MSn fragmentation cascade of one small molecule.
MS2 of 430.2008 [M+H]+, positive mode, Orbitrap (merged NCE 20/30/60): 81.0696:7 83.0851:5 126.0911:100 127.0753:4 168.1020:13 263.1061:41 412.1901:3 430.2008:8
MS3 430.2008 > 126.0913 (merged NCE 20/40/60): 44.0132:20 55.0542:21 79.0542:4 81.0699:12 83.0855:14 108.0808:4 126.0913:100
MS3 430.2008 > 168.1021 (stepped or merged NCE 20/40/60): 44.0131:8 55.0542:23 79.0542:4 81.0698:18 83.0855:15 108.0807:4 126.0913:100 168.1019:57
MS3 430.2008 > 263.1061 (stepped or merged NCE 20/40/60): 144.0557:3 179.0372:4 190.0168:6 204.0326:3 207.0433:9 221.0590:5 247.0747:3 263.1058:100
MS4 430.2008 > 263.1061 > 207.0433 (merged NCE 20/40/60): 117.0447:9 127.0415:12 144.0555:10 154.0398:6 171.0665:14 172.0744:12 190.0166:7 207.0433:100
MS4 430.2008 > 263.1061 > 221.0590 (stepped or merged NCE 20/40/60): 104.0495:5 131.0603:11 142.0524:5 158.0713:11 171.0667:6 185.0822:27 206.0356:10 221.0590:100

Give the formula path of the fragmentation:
C22H29ClN5O2+ -(C15H17ClN4O)-> C7H12NO+
C22H29ClN5O2+ -(C13H15ClN4)-> C9H14NO2+
C22H29ClN5O2+ -(C9H13NO2)-> C13H16ClN4+ -(C4H8)-> C9H8ClN4+
C22H29ClN5O2+ -(C9H13NO2)-> C13H16ClN4+ -(C3H6)-> C10H10ClN4+
Give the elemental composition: C22H28ClN5O2. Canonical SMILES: CC(=O)NC1CCCC(C(=O)Nc2cc(-c3cnn4c3CC(C)(C)C4)c(Cl)cn2)C1.
